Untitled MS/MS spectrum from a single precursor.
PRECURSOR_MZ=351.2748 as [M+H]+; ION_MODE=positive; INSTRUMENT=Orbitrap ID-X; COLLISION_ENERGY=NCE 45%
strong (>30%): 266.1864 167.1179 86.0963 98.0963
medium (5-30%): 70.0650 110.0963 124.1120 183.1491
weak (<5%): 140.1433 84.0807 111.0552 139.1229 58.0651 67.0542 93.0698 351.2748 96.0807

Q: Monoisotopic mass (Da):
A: 350.2682
Q: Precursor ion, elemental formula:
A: C19H35N4O2+
Q: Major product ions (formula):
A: 266.1864 C14H24N3O2+; 167.1179 C9H15N2O+; 98.0963 C6H12N+; 86.0963 C5H12N+; 70.0650 C4H8N+
Q: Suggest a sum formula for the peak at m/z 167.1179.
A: C9H15N2O+
Q: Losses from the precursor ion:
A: C5H11N (piperidine) to 266.1864
Q: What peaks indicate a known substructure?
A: 84.0807 = tetrahydropyridinium (piperidine type); 70.0650 = pyrrolinium (proline/pyrrolidine immonium)
Q: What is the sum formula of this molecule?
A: C19H34N4O2
Q: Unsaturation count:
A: 5
Q: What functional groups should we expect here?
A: amide; tertiary amine; piperidine; pyrrolidine
Q: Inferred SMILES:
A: CN1C2CCC1CN(C(=O)C(=O)NCC(C)(C)N1CCCCC1)CC2
